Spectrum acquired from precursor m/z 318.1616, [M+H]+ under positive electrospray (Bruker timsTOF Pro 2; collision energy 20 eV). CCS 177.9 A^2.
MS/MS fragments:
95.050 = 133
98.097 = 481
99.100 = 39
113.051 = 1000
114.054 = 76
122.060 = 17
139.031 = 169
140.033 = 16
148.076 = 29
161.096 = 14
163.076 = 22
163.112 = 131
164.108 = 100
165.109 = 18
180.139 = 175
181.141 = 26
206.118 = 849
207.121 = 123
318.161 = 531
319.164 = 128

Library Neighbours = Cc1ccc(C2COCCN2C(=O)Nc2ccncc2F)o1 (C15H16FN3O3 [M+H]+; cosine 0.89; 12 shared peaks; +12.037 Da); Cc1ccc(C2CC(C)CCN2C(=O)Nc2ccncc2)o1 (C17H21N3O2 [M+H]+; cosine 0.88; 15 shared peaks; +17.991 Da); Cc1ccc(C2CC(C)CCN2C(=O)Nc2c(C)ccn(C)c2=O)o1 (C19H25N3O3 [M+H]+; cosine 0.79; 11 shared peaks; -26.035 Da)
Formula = C17H20FN3O2
Fragments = 206.118 C12H16NO2+, 180.139 C11H18NO+, 139.031 C6H4FN2O+, 113.051 C5H6FN2+, 98.097 C6H12N+
Smiles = Cc1ccc(C2CC(C)CCN2C(=O)Nc2ccncc2F)o1
Name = N-(3-fluoropyridin-4-yl)-4-methyl-2-(5-methylfuran-2-yl)piperidine-1-carboxamide
